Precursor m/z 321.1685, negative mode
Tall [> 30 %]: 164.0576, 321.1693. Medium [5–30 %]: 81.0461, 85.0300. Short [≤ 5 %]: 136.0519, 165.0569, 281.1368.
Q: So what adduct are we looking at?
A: [M-H]-
Q: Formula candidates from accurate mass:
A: C16H25F3O3 (+0.6 ppm), C14H22N6O3 (+1.4 ppm), C19H30S2 (-9.7 ppm); 27 CHNOPSFCl formulas within 10 ppm
Q: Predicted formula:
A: C14H22N6O3
Q: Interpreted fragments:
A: 164.0576 C6H6N5O-, 85.0300 C4H5O2-, 81.0461 C4H5N2-
Q: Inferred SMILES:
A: CC1CN(C(=O)NCc2nnnn2C2CC2)CC2(CCOC2)O1
Q: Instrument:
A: Bruker timsTOF Pro 2
Q: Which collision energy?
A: 20/40/60 eV combined
Q: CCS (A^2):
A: 178.1
